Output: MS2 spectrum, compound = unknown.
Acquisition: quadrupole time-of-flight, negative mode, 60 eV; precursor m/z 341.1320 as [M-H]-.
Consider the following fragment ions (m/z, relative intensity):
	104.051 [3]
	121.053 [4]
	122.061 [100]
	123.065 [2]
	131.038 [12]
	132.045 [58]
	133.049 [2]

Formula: C16H20F2N2O4
Smiles: Cc1ccc(OC(F)F)c(NC(=O)CN2CCCC(C(=O)O)C2)c1
Name: 1-({[2-(difluoromethoxy)-5-methylphenyl]carbamoyl}methyl)piperidine-3-carboxylic acid
